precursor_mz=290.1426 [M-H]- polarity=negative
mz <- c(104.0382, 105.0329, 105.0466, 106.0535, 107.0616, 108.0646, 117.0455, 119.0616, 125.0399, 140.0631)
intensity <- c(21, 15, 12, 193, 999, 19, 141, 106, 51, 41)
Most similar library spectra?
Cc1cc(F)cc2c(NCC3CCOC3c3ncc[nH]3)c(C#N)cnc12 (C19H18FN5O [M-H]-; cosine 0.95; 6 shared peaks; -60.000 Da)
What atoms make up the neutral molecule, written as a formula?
C14H18FN5O
Molecular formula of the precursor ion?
C14H17FN5O-
Annotated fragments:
140.0631 C6H7FN3-, 119.0616 C7H7N2-, 117.0455 C7H5N2-, 107.0616 C6H7N2-
SMILES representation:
CCc1ncnc(NCC2CCOC2c2ncc[nH]2)c1F
MS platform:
Bruker timsTOF Pro 2
Which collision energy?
60 eV
Collision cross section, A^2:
169.1
